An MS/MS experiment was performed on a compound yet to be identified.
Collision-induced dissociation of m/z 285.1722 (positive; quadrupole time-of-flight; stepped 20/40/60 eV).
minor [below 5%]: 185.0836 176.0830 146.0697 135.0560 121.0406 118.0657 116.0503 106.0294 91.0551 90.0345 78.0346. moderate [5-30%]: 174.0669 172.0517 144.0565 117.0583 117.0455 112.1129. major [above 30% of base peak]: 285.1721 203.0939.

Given [M+H]+, one obtains M = 285.1722 - 1.0073 = 284.1649 Da.
For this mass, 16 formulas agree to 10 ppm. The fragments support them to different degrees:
C8H22ClFN8 +3.3 ppm, 72%
C16H20N4O +4.3 ppm, 97%
C8H24N6O3S +6.6 ppm, 69%
C11H20F4N4 +8.8 ppm, 57%
Fragments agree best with C16H20N4O, which has 9 rings plus double bonds and a +4.3 ppm error.
Fragment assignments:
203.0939 C10H11N4O+, loss of C6H10
174.0669 C9H8N3O+, loss of C7H13N
172.0517 C9H6N3O+, loss of C7H15N
144.0565 C8H6N3+, loss of C8H15NO
112.1129 C7H14N+, loss of C9H7N3O
Top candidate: N-cyclohexyl-N-methyl-6-(1H-pyrazol-1-yl)pyridine-3-carboxamide, C16H20N4O, SMILES CN(C(=O)c1ccc(-n2cccn2)nc1)C1CCCCC1
